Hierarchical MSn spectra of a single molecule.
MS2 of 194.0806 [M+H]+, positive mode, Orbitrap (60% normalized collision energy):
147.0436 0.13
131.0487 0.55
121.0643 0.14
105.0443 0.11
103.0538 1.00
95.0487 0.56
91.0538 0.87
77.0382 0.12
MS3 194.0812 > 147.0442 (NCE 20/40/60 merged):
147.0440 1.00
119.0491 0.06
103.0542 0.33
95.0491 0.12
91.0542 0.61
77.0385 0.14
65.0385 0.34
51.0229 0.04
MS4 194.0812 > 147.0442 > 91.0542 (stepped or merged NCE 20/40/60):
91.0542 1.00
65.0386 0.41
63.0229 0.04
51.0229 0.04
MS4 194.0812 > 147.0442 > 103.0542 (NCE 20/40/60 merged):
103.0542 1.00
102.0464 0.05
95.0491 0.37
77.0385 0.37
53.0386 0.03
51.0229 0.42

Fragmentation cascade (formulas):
C10H12NO3+ -(CH5NO)-> C9H7O2+ -(C2O2)-> C7H7+
C10H12NO3+ -(CH5NO)-> C9H7O2+ -(CO2)-> C8H7+
FORMULA: C10H11NO3
CLASS: Carboxylic acids and derivatives
SMILES: NC1(C(=O)O)CCOc2ccccc21
